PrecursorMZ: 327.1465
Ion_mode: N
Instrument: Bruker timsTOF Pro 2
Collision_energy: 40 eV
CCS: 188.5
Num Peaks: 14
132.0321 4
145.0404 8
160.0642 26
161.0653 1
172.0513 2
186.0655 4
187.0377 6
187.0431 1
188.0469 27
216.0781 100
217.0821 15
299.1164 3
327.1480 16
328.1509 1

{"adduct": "[M-H]-", "formula": "C17H20N4O3", "smiles": "CCn1c(=O)[nH]c2ccc(C(=O)N3CC(N4CCCC4=O)C3)cc21"}
